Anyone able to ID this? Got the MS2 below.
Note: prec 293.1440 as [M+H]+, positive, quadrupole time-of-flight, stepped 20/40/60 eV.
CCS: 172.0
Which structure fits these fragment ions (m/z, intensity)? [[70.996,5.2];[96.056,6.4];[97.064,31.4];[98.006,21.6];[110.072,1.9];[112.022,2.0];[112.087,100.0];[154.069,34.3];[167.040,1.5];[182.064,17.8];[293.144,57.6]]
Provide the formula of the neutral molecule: C14H20N4OS
SMILES: CN(C(=O)Cc1csc(C(C)(C)C)n1)c1ccn(C)n1
